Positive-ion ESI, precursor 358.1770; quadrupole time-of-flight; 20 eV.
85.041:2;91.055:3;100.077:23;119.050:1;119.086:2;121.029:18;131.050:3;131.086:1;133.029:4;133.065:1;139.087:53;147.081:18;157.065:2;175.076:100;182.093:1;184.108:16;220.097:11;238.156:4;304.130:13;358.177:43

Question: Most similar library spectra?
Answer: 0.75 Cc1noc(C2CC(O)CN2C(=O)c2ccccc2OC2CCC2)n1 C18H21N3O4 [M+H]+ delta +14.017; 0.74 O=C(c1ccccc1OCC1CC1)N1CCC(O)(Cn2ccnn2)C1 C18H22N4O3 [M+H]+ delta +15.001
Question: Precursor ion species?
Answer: [M+H]+
Question: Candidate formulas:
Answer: C20H19N7 (-1.3 ppm), C19H23N3O4 (+2.4 ppm), C12H28N3O7P (+9.1 ppm), C15H25FN5O2P (-9.1 ppm); 53 CHNOPSFCl formulas within 10 ppm
Question: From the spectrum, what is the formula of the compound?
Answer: C19H23N3O4
Question: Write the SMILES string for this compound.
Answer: COC1CC(c2nnc(C)o2)N(C(=O)c2ccccc2OC2CCC2)C1
Question: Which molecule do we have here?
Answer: 2-[(2R,4S)-1-(2-cyclobutoxybenzoyl)-4-methoxypyrrolidin-2-yl]-5-methyl-1,3,4-oxadiazole
